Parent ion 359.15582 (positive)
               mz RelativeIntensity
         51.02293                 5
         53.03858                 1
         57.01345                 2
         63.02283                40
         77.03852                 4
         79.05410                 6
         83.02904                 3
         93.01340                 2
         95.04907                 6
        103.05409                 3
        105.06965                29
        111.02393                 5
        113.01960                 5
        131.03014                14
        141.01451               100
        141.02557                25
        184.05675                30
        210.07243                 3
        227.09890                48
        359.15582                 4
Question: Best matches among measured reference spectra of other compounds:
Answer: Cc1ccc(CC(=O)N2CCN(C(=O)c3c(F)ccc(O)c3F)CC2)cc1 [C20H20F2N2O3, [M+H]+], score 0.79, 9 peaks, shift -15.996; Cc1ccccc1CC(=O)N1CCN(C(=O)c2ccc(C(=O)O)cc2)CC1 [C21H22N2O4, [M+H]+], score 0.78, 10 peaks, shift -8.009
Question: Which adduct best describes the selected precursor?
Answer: [M+H]+
Question: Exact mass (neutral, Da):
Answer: 358.1493
Question: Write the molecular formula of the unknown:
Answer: C20H20F2N2O2
Question: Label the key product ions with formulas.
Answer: 227.09890 C11H13F2N2O+, 184.05675 C9H8F2NO+, 141.01451 C7H3F2O+, 113.01960 C6H3F2+, 105.06965 C8H9+, 95.04907 C6H7O+, 79.05410 C6H7+, 51.02293 C4H3+
Question: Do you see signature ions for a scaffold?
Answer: 77.03852 = phenyl
Question: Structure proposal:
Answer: Cc1ccc(CC(=O)N2CCN(C(=O)c3ccc(F)cc3F)CC2)cc1
Question: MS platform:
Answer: Orbitrap ID-X, MSn scans merged into one pseudo-MS2
Question: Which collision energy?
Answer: stepped or merged NCE 20/30/40/60
